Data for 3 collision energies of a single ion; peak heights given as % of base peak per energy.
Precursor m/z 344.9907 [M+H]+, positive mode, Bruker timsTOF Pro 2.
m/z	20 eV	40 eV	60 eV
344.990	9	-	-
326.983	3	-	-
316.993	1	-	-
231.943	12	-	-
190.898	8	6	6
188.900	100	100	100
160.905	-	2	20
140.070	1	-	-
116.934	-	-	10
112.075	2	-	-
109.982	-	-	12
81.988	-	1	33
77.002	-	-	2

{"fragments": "231.943 C7H7BrNOS+, 188.900 C5H2BrOS+, 160.905 C4H2BrS+, 109.982 C5H2OS+, 81.988 C4H2S+", "formula": "C12H13BrN2O3S", "name": "3-bromo-N-[2,5-dioxo-1-(propan-2-yl)pyrrolidin-3-yl]thiophene-2-carboxamide", "smiles": "CC(C)N1C(=O)CC(NC(=O)c2sccc2Br)C1=O"}
